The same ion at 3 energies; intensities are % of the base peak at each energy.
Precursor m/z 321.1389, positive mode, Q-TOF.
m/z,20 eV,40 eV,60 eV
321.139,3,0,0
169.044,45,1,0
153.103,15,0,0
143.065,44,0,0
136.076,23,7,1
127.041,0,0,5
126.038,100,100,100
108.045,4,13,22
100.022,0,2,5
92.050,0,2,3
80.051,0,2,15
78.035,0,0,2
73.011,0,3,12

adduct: [M+H]+
formula: C15H20N4O2S
smiles: CCOc1ncccc1CNC(=O)NC(C)c1nc(C)cs1
